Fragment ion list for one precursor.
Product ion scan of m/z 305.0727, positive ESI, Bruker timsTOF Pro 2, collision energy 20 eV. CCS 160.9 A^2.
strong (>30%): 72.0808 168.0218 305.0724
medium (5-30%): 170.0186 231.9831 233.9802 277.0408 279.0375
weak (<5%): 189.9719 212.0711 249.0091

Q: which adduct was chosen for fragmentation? [M+H]+. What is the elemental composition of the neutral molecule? C12H17ClN2O3S. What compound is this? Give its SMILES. CCN(CC)S(=O)(=O)c1cc(NC(C)=O)ccc1Cl.
